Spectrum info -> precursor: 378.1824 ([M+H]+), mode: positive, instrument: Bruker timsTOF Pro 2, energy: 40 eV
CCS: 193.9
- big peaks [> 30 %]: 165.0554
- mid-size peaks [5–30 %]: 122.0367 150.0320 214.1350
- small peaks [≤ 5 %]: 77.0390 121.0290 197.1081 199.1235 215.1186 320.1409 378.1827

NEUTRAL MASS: 377.1739
PRECURSOR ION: C22H24N3O3+
FRAGMENTS: 214.1350 C13H16N3+, 165.0554 C9H9O3+, 150.0320 C11H4N+
FORMULA: C22H23N3O3
RDBE: 13
GROUPS: amide, methoxy, benzene ring, pyrazole
SMILES: COc1cccc(C(=O)Nc2c(C)c(C3CC3)nn2-c2ccccc2)c1OC
